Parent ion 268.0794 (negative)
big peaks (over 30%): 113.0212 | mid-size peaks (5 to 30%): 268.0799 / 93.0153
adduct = [M-H]-
neutral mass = 269.0863
candidate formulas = C8H19N3O3S2 (-0.4 ppm), C13H13F2NO3 (+1.2 ppm), C10H18Cl2FN3 (+1.8 ppm), C10H14F3NO4 (-3.0 ppm), C7H16ClN5O4 (-8.9 ppm); 23 CHNOPSFCl formulas within 10 ppm
formula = C13H13F2NO3
fragments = 113.0212 C6H3F2-
smiles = CC1C(C(=O)O)CCN1C(=O)c1c(F)cccc1F
instrument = Bruker timsTOF Pro 2
collision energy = 20 eV
ccs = 162.3
